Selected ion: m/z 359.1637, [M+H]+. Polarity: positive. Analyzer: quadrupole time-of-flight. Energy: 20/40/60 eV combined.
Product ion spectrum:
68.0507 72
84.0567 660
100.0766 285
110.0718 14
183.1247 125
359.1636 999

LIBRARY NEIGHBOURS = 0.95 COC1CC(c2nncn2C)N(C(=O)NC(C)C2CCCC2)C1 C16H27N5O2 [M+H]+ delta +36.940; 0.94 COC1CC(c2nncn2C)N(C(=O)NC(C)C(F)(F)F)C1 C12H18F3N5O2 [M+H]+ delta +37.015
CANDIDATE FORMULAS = C17H19FN6O2 (+3.0 ppm), C14H23ClF4N4 (+4.7 ppm), C14H20F6N4 (-7.8 ppm), C16H27ClN4OS (-8.3 ppm); 74 CHNOPSFCl formulas within 10 ppm
FORMULA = C17H19FN6O2
FRAGMENTS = 100.0766 C5H10NO+; 84.0567 C3H6N3+; 68.0507 C4H6N+
RDBE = 11
SMILES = N#Cc1ccc(CNC(=O)N2CC(OC)CC2c2nncn2C)cc1F
